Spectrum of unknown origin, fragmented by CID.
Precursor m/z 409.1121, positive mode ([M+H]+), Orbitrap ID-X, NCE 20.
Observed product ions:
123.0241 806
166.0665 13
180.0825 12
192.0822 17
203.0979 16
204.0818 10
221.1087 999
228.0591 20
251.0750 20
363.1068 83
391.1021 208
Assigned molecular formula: C20H19ClF2N2O3. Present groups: amide; alcohol; benzene ring; aryl fluoride; aryl chloride. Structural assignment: O=C(c1ccc(F)cc1)N1CCCN(C(=O)C(O)c2ccc(Cl)cc2F)CC1.
